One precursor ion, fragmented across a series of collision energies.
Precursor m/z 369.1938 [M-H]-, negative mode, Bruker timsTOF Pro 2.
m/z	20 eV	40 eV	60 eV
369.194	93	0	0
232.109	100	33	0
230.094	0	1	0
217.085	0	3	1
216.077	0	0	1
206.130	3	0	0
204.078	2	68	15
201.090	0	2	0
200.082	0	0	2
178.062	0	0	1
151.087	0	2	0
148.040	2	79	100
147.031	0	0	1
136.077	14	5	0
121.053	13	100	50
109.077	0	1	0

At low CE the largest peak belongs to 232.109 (C12H14N3O2-); by high CE, 148.040 (C8H6NO2-) is largest.
- Chemical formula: C20H26N4O3
- Propose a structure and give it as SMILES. CCc1nn(C)cc1C(=O)N1CCCC1C(=O)Nc1cc(C)ccc1OC
- What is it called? 1-(3-ethyl-1-methyl-1H-pyrazole-4-carbonyl)-N-(2-methoxy-5-methylphenyl)pyrrolidine-2-carboxamide
